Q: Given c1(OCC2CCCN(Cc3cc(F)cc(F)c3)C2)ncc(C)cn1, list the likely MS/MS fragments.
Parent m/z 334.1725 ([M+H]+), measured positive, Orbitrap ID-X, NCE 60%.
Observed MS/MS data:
55.054:4 96.044:2 96.081:3 127.035:100 170.078:41 224.125:10
